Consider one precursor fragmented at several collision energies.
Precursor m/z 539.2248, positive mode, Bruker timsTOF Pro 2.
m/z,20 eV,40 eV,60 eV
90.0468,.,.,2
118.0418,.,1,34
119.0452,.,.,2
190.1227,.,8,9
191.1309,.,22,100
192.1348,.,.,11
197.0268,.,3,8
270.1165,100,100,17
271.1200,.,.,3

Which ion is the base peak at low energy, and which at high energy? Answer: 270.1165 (C13H20NO3S+) and 191.1309 (C12H17NO+), respectively.
Ion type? [2M+H]+. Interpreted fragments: 270.1165 C13H20NO3S+, 191.1309 C12H17NO+, 118.0418 C8H6O+. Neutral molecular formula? C13H19NO3S. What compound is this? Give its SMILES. CCN(CC)C(=O)c1ccc(CS(C)(=O)=O)cc1.
